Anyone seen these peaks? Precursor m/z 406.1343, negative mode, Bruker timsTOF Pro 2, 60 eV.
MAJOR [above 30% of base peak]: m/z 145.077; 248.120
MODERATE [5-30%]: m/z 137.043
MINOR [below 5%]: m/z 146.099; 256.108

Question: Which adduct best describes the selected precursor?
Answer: [M-H]-
Question: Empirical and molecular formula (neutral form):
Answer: C21H21N5O2S
Question: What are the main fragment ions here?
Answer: 248.120 C16H14N3-
Question: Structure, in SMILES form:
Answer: Cc1ccc(-n2c(SCC(=O)N3CCNC3=O)nnc2-c2ccccc2)cc1C
